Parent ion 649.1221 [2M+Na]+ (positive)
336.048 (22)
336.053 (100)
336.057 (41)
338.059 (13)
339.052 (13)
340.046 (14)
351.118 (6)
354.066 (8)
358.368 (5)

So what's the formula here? C13H16ClN3O2S. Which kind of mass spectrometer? Bruker timsTOF Pro 2. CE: 20 eV. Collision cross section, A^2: 242.8.
